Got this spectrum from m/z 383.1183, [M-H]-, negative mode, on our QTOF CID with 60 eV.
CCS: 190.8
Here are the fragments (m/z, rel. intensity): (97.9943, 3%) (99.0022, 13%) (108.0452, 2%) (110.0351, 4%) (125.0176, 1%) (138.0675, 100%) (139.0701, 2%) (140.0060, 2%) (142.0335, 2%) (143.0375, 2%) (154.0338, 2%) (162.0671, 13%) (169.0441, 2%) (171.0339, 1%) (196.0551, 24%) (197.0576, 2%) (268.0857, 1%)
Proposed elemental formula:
C19H20N4O3S
What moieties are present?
amide; methoxy; benzene ring; indole; pyrrolidine; thiazole
What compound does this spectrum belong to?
1-[2-(5-methoxy-1H-indol-3-yl)acetyl]-N-(1,3-thiazol-2-yl)pyrrolidine-2-carboxamide
Write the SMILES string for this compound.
COc1ccc2[nH]cc(CC(=O)N3CCCC3C(=O)Nc3nccs3)c2c1
